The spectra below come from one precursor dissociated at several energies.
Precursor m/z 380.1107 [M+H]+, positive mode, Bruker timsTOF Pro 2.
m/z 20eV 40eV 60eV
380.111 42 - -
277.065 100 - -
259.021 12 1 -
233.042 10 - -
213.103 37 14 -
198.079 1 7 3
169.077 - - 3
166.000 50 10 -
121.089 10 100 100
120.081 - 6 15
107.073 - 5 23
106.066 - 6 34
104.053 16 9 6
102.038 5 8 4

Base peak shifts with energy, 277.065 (C13H13N2O3S+) first, then 121.089 (C8H11N+) at the top of the ramp.
Formula: C17H21N3O3S2
Smiles: Cc1ccc(C)c(NC(=O)c2cc(S(=O)(=O)N3CCSCC3)c[nH]2)c1
